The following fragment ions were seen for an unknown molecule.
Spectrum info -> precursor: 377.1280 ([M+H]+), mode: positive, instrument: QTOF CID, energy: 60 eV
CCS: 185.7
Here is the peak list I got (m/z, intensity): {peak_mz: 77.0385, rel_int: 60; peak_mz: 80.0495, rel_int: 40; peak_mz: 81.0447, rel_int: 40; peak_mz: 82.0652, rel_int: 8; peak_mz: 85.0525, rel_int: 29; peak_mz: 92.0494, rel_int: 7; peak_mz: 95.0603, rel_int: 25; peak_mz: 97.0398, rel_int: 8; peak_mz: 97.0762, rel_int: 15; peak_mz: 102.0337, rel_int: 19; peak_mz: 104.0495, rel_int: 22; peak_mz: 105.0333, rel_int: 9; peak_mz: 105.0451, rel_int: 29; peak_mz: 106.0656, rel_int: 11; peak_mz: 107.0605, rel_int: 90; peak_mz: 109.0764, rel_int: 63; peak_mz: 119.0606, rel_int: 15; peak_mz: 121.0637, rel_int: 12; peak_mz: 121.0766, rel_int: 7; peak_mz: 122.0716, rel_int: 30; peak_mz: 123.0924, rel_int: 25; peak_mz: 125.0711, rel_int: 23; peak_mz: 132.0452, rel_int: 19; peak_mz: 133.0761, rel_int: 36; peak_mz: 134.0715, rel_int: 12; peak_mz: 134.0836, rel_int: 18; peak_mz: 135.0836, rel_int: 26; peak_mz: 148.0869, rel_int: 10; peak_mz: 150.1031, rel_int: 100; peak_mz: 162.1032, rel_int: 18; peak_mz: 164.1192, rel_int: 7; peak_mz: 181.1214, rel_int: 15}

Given [M+H]+, one obtains M = 377.1280 - 1.0073 = 376.1207 Da.
Considering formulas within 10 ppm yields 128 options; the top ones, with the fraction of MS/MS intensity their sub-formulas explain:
C17H20N4O4S +0.5 ppm, 100%
C15H22F2N4OS2 +1.1 ppm, 100%
C10H20N10O2S2 -1.3 ppm, 100%
Peak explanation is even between C17H20N4O4S and C10H20N10O2S2. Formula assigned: C17H20N4O4S (+0.5 ppm, RDBE 10).
Fragment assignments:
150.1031 C8H12N3+, loss of C9H9NO4S
133.0761 C8H9N2+, loss of C9H12N2O4S
109.0764 C6H9N2+, loss of C11H12N2O4S
107.0605 C6H7N2+, loss of C11H14N2O4S
81.0447 C4H5N2+, loss of C13H16N2O4S
80.0495 C5H6N+, loss of C12H15N3O4S
77.0385 C6H5+, loss of C11H16N4O4S; phenyl
Here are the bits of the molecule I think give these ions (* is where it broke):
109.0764 *C(*)c1cnn(CC)c1
107.0605 *C(*)c1cnn(CC)c1
81.0447 *Cn1cc(*)cn1
These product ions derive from c12ccccc1onc2CS(=O)(=O)NC1CCOC1c1cnn(CC)c1, molecular formula C17H20N4O4S.
